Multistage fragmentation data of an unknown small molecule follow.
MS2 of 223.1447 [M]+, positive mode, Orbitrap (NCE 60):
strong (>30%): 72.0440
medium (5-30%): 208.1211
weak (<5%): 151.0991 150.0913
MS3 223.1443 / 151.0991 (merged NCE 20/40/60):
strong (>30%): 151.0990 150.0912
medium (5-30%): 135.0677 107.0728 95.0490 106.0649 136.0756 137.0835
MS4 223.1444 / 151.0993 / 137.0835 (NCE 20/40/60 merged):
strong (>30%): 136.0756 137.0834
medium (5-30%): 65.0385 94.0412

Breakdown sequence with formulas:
C12H19N2O2+, minus C3H6NO gives C9H13NO+, minus CH2 gives C8H11NO+
What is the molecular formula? C12H19N2O2+. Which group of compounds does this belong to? Benzene and substituted derivatives / Phenoxy compounds. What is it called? Neostigmine. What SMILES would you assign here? c1cc(OC(=O)N(C)C)cc([N+](C)(C)C)c1.
